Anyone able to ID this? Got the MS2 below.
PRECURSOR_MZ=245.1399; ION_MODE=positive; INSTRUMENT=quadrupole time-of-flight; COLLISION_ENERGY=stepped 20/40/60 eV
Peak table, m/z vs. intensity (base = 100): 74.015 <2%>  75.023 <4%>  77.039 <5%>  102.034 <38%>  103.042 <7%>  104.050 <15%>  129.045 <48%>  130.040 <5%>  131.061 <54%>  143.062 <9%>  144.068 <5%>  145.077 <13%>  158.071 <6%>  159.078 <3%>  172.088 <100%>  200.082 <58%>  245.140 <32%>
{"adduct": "[M+H]+", "formula": "C13H16N4O", "smiles": "CCNC(=O)CN(C)c1cnc2ccccc2n1"}
